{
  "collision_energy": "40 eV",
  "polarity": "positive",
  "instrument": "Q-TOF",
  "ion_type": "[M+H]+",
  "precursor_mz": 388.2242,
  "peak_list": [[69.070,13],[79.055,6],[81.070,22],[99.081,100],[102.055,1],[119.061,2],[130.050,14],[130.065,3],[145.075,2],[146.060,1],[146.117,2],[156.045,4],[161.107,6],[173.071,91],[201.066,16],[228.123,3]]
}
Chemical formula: C21H29N3O4. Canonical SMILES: CON(CC1CCOCC1)C(=O)CCc1nc(-c2ccc(C(C)C)cc2)no1.
